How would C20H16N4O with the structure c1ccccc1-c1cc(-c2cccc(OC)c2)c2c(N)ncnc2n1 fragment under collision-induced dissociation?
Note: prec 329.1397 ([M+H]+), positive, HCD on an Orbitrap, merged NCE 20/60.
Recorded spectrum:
>30%: 329.139 [C20H17N4O+]. 5-30%: 242.084 259.110 269.095 285.104 302.129 312.113 [C20H14N3O+] 313.108 [C19H13N4O+].
